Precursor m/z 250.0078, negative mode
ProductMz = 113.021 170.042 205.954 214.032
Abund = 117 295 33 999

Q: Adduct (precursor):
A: [M+Cl]-
Q: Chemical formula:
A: C9H7F2NO3
Q: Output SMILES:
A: O=C(O)CNC(=O)c1ccc(F)c(F)c1
Q: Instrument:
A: Orbitrap ID-X
Q: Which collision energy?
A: NCE 20%
